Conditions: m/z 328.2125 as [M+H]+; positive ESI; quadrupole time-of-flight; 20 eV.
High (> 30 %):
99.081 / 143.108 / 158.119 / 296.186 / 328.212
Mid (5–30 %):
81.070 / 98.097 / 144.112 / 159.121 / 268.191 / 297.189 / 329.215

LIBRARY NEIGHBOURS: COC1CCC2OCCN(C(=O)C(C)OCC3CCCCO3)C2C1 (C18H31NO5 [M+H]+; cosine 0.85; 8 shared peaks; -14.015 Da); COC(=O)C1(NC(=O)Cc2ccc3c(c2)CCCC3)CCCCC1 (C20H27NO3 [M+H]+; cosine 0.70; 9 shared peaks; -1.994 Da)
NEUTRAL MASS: 327.2046
FORMULA: C17H29NO5
FRAGMENTS: 296.186 C16H26NO4+, 268.191 C15H26NO3+, 158.119 C8H16NO2+, 143.108 C8H15O2+, 99.081 C6H11O+
SMILES: O(CC1CCCCO1)C(C)C(=O)N(C)C1(C(=O)OC)CCCC1
